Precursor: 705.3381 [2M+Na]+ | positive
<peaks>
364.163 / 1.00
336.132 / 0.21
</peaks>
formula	C19H23N3O3
precursor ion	C38H46N6NaO6+
groups	amide; methoxy; benzene ring; pyrimidine
smiles	COCCC1(C(=O)Nc2cccc(Cn3cccnc3=O)c2)CCC1
instrument	Bruker timsTOF Pro 2
collision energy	60 eV
ccs	256.8
